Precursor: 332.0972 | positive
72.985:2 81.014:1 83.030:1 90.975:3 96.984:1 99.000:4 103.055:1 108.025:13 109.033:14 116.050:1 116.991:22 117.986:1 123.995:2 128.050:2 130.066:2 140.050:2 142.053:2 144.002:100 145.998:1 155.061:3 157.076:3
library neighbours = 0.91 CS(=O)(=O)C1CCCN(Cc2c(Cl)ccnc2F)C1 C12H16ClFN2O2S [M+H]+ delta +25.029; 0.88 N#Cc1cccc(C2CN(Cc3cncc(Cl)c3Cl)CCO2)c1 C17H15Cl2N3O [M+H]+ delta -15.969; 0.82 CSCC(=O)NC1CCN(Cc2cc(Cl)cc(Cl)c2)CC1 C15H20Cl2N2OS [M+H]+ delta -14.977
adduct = [M+H]+
neutral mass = 331.0888
formula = C17H15ClFN3O
fragments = 155.061 C10H7N2+; 144.002 C6H4ClFN+; 109.033 C6H4FN+; 108.025 C6H3FN+
groups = tertiary amine, nitrile, benzene ring, pyridine, morpholine, aryl fluoride, aryl chloride
smiles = N#Cc1cccc(C2CN(Cc3c(Cl)ccnc3F)CCO2)c1
instrument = Bruker timsTOF Pro 2
collision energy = 60 eV
ccs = 180.8
